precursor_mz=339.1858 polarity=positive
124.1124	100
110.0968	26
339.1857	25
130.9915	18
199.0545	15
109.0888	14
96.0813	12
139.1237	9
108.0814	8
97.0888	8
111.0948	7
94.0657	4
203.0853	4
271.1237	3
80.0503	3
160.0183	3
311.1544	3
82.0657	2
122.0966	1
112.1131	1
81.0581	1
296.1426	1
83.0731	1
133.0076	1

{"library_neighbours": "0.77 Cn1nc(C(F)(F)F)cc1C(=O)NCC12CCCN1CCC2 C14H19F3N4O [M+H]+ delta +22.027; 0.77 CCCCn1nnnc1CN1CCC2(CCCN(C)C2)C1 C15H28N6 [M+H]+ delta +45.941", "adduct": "[M+H]+", "candidate_formulas": "C14H31N2O3PS (-2.3 ppm), C16H26N4O2S (+2.6 ppm), C11H24F2N8S (-8.1 ppm), C16H23FN4O3 (+9.2 ppm), C14H25F3N4S (+9.8 ppm); 36 CHNOPSFCl formulas within 10 ppm", "formula": "C16H26N4O2S", "fragments": "130.9915 C3H3N2O2S+; 124.1124 C8H14N+; 110.0968 C7H12N+; 109.0888 C7H11N+; 96.0813 C6H10N+", "smiles": "CN1CCCC12CCN(S(=O)(=O)c1cnn(C3CCCC3)c1)C2", "instrument": "Bruker timsTOF Pro 2", "collision_energy": "40 eV", "ccs": "183.1"}
